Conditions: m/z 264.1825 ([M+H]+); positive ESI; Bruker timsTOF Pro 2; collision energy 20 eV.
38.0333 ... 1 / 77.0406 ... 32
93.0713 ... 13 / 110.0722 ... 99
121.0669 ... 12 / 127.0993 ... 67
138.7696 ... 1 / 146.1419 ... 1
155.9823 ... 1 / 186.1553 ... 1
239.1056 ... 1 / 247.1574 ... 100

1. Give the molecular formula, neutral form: C13H21N5O
2. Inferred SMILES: CCn1ncc(CNC(=O)C2CC3CC(N)C3C2)n1
